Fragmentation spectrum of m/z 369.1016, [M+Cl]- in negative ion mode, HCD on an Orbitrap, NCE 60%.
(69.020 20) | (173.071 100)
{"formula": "C20H18N2O3", "groups": "amide; benzene ring; furan", "smiles": "Cc1ccc(NC(=O)c2ccco2)cc1NC(=O)Cc1ccccc1"}
